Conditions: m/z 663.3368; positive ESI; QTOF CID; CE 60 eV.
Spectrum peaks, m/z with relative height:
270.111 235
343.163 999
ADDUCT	[2M+Na]+
FORMULA	C17H24N2O4
SMILES	CNC(=O)CC1(O)CCCN(C(=O)c2ccc(C)c(OC)c2)C1
